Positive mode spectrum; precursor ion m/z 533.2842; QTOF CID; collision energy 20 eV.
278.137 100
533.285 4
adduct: [2M+Na]+
formula: C13H21NO4
rdbe: 4
